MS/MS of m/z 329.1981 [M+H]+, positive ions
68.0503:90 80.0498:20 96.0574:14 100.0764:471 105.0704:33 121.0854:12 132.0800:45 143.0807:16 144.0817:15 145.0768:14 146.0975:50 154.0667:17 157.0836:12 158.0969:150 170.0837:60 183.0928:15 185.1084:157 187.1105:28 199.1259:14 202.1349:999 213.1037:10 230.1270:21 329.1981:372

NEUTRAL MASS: 328.1899
CANDIDATE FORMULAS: C10H26ClFN8O (+1.9 ppm), C18H24N4O2 (+2.7 ppm), C13H25ClN8 (+5.3 ppm), C17H28O6 (+6.8 ppm), C11H29FN6S2 (+8.9 ppm); 29 CHNOPSFCl formulas within 10 ppm
FORMULA: C18H24N4O2
FRAGMENTS: 202.1349 C12H16N3+, 185.1084 C12H13N2+, 170.0837 C11H10N2+, 105.0704 C8H9+, 100.0764 C5H10NO+, 68.0503 C4H6N+
GROUPS: amide, methoxy, secondary amine, benzene ring, pyrrolidine, pyrazole
SMILES: COC1CNC(C(=O)Nc2cnn(-c3cc(C)ccc3C)c2C)C1
INSTRUMENT: Bruker timsTOF Pro 2
COLLISION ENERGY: stepped 20/40/60 eV
CCS: 191.0
